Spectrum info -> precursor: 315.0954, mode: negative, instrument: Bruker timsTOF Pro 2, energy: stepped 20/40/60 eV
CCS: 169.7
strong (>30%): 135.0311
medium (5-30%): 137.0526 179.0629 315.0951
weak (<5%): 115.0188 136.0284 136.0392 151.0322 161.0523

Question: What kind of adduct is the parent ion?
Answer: [M-H]-
Question: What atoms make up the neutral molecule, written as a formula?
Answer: C17H14F2N2O2
Question: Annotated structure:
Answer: O=C1CCN(C(=O)Cc2cccc(F)c2)c2ccc(F)cc2N1
Question: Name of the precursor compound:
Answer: 8-fluoro-5-[2-(3-fluorophenyl)acetyl]-2,3,4,5-tetrahydro-1H-1,5-benzodiazepin-2-one
